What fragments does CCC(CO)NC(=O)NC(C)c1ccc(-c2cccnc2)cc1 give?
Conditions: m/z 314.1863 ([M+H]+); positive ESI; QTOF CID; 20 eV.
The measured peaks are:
strong (>30%): 225.1028 182.0970 90.0917
medium (5-30%): 314.1864
